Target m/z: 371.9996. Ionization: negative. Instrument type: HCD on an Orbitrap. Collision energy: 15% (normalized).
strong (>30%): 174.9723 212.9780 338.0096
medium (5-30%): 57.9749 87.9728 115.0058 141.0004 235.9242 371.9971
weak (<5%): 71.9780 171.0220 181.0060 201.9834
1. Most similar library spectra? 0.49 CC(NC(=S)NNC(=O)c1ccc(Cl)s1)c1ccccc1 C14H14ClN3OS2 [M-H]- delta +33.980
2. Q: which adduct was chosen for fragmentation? [M-H]-
3. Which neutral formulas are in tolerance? C12H12ClN5O3S2 (-0.4 ppm), C9H16Cl2F3N3OS2 (+1.3 ppm), C15H8ClF4N3S (+1.4 ppm), C12H15Cl2F2N3S2 (+4.4 ppm); 82 CHNOPSFCl formulas within 5 ppm
4. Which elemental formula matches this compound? C12H12ClN5O3S2
5. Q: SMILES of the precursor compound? Cn1ncc(Cl)c1C(=O)NC(=S)NNS(=O)(=O)c1ccccc1
